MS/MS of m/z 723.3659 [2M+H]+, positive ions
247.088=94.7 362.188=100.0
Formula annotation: C22H23N3O2. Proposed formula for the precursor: C44H47N6O4+. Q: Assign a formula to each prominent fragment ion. 362.188 C22H24N3O2+; 247.088 C16H11N2O+. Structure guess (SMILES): COC1CCN(C(=O)c2cn(-c3ccccc3)nc2-c2ccccc2)CC1. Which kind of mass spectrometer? Bruker timsTOF Pro 2. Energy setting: stepped 20/40/60 eV. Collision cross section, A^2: 268.6.
